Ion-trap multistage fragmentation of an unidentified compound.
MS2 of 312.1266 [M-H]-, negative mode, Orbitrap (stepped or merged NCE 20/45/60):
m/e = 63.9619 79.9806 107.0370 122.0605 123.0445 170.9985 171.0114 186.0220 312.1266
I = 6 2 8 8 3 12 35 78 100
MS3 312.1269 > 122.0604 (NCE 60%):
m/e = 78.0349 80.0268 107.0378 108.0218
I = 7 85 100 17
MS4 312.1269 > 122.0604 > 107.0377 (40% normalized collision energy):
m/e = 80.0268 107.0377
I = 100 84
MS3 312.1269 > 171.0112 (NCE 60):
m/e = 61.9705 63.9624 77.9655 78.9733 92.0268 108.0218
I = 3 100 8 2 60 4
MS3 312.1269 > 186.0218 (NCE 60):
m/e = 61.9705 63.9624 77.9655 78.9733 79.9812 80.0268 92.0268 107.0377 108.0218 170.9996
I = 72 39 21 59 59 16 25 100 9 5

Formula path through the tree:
C15H22NO4S- -(C8H15NO)-> C7H7O3S-
C15H22NO4S- -(C8H14O)-> C7H8NO3S-
Formula: C15H23NO4S
Smiles: COc1cccc(S(=O)(=O)NCC(O)C2CCCCC2)c1
